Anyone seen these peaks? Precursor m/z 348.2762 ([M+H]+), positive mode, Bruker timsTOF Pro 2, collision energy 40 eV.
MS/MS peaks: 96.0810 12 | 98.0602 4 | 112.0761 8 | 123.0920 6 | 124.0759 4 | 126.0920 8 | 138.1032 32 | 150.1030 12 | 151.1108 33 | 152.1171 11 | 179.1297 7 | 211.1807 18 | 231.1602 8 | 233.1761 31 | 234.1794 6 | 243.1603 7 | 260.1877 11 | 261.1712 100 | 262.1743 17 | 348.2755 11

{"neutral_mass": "347.2685", "precursor_ion": "C19H34N5O+", "fragments": "261.1712 C14H21N4O+; 151.1108 C10H15O+; 138.1032 C7H12N3+", "formula": "C19H33N5O", "rdbe": "6", "groups": "amide, tertiary amine, piperidine, pyrimidine", "smiles": "Cc1cc(CN2CCC(C(=O)NC(C)C(C)C)CC2)nc(N(C)C)n1"}
